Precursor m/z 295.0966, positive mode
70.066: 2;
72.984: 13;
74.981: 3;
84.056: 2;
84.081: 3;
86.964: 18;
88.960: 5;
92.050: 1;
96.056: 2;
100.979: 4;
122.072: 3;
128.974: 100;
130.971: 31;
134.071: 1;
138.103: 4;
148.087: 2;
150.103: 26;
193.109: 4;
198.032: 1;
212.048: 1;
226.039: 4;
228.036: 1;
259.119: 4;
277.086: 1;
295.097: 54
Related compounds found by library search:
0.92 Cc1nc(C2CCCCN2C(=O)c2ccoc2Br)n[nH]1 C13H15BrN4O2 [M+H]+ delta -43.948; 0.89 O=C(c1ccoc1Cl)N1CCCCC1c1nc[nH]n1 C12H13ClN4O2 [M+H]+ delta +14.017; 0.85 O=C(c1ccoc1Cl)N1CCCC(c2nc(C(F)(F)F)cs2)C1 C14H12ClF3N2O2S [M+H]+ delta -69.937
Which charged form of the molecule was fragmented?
[M+H]+
Top-ranked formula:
C13H15ClN4O2
Fragmentation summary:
259.119 C13H15N4O2+, 193.109 C9H13N4O+, 150.103 C8H12N3+, 138.103 C7H12N3+, 128.974 C5H2ClO2+, 122.072 C6H8N3+, 100.979 C4H2ClO+, 72.984 C3H2Cl+
So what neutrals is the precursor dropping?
ClH (hydrogen chloride) to 259.119
Assigned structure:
Cc1nc(C2CCCCN2C(=O)c2ccoc2Cl)n[nH]1
MS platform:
Bruker timsTOF Pro 2
Collision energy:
stepped 20/40/60 eV
Collision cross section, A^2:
163.9
